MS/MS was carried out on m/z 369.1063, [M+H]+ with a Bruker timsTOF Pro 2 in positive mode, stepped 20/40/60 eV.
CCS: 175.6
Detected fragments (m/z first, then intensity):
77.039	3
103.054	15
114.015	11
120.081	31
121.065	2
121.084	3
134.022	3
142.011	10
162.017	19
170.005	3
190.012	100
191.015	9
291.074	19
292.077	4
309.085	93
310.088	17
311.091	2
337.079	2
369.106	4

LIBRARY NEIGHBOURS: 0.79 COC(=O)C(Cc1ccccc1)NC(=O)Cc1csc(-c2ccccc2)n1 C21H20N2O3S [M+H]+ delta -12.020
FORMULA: C17H15F3N2O4
DIAGNOSTIC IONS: 120.081 = phenylalanine immonium, 77.039 = phenyl
SMILES: COC(=O)C(Cc1ccccc1)NC(=O)c1ccc(C(F)(F)F)[nH]c1=O
